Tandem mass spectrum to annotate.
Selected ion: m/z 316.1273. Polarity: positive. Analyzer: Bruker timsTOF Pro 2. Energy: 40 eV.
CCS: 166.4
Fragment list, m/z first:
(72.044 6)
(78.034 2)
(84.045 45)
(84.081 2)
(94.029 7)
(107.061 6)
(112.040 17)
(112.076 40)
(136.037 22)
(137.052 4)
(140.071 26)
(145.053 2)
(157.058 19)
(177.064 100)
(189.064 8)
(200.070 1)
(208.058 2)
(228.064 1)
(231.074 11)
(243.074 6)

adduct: [M+H]+
precursor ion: C14H17F3N3O2+
fragments: 231.074 C10H10F3N2O+, 189.064 C8H8F3N2+, 177.064 C7H8F3N2+, 140.071 C7H10NO2+, 136.037 C5H5F3N+, 112.076 C6H10NO+, 112.040 C5H6NO2+, 84.045 C4H6NO+
formula: C14H16F3N3O2
rdbe: 7
groups: amide; lactam; pyridine; trifluoromethyl
smiles: CCN1CC(C(=O)N(CC(F)(F)F)c2ccccn2)CC1=O
